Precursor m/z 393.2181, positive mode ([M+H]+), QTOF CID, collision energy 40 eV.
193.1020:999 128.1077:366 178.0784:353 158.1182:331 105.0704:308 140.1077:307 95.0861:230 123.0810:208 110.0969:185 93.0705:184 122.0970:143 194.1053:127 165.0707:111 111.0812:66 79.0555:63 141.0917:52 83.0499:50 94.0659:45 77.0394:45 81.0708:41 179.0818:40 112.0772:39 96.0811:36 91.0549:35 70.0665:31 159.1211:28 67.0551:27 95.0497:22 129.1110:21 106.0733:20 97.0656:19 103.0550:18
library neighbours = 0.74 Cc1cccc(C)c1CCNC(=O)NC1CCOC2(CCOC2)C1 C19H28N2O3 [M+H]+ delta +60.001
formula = C24H28N2O3
fragments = 193.1020 C15H13+, 178.0784 C14H10+, 128.1077 C7H14NO+
smiles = O=C(NCC12CC(CO)(CCO1)C2)NC1CCc2ccc(-c3ccccc3)cc21
